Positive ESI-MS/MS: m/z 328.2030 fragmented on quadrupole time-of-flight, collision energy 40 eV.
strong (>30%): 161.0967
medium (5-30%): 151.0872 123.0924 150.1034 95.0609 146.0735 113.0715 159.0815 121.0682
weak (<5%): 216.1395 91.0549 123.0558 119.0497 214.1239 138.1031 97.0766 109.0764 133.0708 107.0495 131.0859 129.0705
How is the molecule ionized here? [M+H]+. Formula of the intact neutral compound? C19H25N3O2. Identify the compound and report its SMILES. COc1ccc2c(c1)CC(NC1CCOC1c1nccn1C)CC2. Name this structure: (2S,3S)-N-(7-methoxy-1,2,3,4-tetrahydronaphthalen-2-yl)-2-(1-methyl-1H-imidazol-2-yl)oxolan-3-amine.
